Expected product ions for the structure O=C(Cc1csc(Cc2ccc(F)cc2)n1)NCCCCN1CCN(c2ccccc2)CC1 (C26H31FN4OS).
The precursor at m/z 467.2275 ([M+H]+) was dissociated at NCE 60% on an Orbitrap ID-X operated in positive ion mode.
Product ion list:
{"peak_list": [[55.054,0.39,"C4H7+"],[56.049,0.07,"C3H6N+"],[70.065,0.07,"C4H8N+"],[70.995,0.07],[72.080,0.90,"C4H10N+"],[73.064,0.09],[98.096,0.73,"C6H12N+"],[109.045,0.41,"C7H6F+"],[120.080,0.17,"C8H10N+"],[137.016,0.53,"C6H5N2S+"],[138.000,0.42,"C6H4NOS+"],[155.027,0.26,"C6H7N2OS+"],[206.043,1.00,"C11H9FNS+"],[217.170,0.27,"C14H21N2+"],[233.054,0.68,"C12H10FN2S+"],[234.038,0.63,"C12H9FNOS+"]]}
